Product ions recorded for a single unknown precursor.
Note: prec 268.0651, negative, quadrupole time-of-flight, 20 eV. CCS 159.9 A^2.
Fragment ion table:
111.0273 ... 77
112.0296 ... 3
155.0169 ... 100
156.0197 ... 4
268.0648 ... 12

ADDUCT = [M-H]-
FORMULA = C12H15NO4S
SMILES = CCc1ccsc1C(=O)N1CCOCC1C(=O)O
